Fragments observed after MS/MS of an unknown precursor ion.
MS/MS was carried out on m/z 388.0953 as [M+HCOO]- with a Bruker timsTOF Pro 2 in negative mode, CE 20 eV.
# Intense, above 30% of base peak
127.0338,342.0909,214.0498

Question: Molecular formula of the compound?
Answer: C15H16F3N3OS
Question: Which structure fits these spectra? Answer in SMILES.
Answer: Cc1nc(CNC(=O)NC(C)c2ccccc2C(F)(F)F)cs1
